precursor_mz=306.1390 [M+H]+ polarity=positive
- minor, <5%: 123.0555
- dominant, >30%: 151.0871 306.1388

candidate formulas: C14H19N5OS (+2.3 ppm), C12H21FN3O3P (+4.2 ppm), C8H21F2N5O3S (-5.2 ppm), C11H17F2N5O3 (+5.8 ppm); 27 CHNOPSFCl formulas within 10 ppm
formula: C14H19N5OS
smiles: n1(CC)nc(C)c(C(=O)Nc2nc(C3(C)CC3)ns2)c1C
instrument: Bruker timsTOF Pro 2
collision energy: 20 eV
ccs: 175.8
